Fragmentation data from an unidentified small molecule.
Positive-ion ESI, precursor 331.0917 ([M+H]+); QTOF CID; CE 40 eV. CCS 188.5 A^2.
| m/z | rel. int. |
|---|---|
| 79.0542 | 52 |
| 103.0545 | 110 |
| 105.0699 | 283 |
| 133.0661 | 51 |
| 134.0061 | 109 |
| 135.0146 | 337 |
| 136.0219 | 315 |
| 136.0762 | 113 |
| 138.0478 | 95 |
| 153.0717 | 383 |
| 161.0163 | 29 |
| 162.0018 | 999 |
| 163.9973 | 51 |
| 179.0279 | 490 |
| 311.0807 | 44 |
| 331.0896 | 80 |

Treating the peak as [M+H]+ leaves a neutral of 331.0917 - 1.0073 = 330.0844 Da.
Of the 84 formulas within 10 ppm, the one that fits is C17H15FN2O2S (+1.8 ppm, RDBE 11).
Main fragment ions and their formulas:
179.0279 C8H7N2OS+, loss of C9H9FO
153.0717 C9H10FO+, loss of C8H6N2OS
138.0478 C8H7FO+, loss of C9H9N2OS
136.0762 C8H10NO+, loss of C9H6FNOS
136.0219 C7H6NS+, loss of C10H10FNO2
134.0061 C7H4NS+, loss of C10H12FNO2
105.0699 C8H9+, loss of C9H7FN2O2S
103.0545 C8H7+, loss of C9H9FN2O2S
79.0542 C6H7+, loss of C11H9FN2O2S
Identified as N-[2-fluoro-1-(3-methoxyphenyl)ethyl]-1,3-benzothiazole-6-carboxamide (C17H15FN2O2S); SMILES: COc1cccc(C(CF)NC(=O)c2ccc3ncsc3c2)c1
